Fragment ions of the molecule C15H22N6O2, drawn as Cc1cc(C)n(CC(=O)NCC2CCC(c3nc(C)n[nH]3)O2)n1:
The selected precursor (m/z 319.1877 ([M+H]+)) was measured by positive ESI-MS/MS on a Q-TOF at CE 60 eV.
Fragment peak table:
BEGIN PEAKS
68.0501; 7
77.0391; 4
79.0548; 8
80.0500; 15
81.0453; 3
82.0657; 13
84.0561; 8
92.0501; 8
96.0561; 3
107.0612; 6
109.0765; 100
110.0756; 11
112.0511; 7
122.0717; 14
136.0876; 4
148.0873; 17
END PEAKS
CCS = 176.7
